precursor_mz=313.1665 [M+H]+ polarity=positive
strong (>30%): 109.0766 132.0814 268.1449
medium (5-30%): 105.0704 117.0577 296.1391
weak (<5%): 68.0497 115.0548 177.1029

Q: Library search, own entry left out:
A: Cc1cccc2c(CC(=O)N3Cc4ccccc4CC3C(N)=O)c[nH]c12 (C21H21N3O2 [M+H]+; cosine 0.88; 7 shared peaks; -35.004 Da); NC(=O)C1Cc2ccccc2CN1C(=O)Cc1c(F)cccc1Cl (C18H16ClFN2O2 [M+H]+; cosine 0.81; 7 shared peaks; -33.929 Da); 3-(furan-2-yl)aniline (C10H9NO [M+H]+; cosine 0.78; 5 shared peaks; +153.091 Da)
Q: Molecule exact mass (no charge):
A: 312.1586
Q: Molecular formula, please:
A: C17H20N4O2
Q: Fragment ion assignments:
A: 296.1391 C17H18N3O2+; 268.1449 C16H18N3O+; 132.0814 C9H10N+; 117.0577 C8H7N+; 109.0766 C6H9N2+; 105.0704 C8H9+
Q: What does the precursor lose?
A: H3N (ammonia) to 296.1391; CH3NO (formamide (or NH3 + CO)) to 268.1449
Q: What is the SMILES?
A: Cc1n[nH]c(C)c1CC(=O)N1CCc2ccccc2C1C(N)=O
Q: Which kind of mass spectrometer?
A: Bruker timsTOF Pro 2
Q: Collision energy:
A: 20/40/60 eV combined
Q: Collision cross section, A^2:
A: 179.2
